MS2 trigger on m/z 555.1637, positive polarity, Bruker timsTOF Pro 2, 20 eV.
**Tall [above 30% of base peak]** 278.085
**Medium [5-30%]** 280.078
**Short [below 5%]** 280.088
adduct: [2M+H]+
formula: C14H15NO3S
fragments: 278.085 C14H16NO3S+
